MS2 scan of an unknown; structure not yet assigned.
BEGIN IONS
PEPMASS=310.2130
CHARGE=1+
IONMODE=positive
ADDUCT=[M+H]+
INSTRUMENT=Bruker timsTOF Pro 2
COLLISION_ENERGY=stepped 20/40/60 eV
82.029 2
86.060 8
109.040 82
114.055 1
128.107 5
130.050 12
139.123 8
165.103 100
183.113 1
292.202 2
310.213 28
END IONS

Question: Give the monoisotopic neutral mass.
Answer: 309.2052
Question: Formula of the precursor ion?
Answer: C16H28N3O3+
Question: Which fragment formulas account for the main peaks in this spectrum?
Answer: 165.103 C9H13N2O+, 139.123 C8H15N2+, 128.107 C7H14NO+, 109.040 C5H5N2O+, 86.060 C4H8NO+
Question: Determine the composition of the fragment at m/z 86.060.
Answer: C4H8NO+
Question: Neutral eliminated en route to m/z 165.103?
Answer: C7H15NO2
Question: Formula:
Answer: C16H27N3O3
Question: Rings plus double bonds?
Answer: 5
Question: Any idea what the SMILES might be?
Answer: CCCCn1cc(C(=O)N2CCOCC2CC(C)O)c(C)n1
